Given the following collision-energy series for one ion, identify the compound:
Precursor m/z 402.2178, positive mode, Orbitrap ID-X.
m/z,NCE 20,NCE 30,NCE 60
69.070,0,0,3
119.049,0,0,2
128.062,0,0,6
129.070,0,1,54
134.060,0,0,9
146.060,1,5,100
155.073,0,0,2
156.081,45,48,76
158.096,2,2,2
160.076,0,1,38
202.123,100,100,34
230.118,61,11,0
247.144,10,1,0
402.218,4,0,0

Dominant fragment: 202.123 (C13H16NO+) at low energy, 146.060 (C9H8NO+) at high energy.
{"adduct": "[M+H]+", "formula": "C25H27N3O2", "class": "Amino acids, peptides, and analogues", "smiles": "CC(C)CC(C(=O)N1CCc2[nH]c3ccccc3c2C1)N1Cc2ccccc2C1=O"}
